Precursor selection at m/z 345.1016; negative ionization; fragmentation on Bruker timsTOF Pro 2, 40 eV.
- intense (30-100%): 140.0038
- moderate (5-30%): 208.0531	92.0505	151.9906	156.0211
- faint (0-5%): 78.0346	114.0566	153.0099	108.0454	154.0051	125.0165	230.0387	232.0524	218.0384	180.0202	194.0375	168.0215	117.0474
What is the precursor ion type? [M-H]-. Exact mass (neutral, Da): 346.1084. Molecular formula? C18H19ClN2O3. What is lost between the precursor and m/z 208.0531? C7H7NO2. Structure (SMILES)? O=C(O)C1CCCN1Cc1cc(Cl)ccc1OCc1cccnc1.
